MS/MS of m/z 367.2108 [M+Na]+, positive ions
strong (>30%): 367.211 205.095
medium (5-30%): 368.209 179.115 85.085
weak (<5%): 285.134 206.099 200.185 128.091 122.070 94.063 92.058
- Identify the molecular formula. C19H28N4O2
- Molecular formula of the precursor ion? C19H28N4NaO2+
- Notes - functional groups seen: amide; aniline nitrogen; urea; benzene ring; pyrrolidine
- Report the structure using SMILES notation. O=C(NCCNC(=O)C1CCCC1)NC1CCN(c2ccccc2)C1
- Instrument: Bruker timsTOF Pro 2
- CE: 40 eV
- Collision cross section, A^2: 185.8
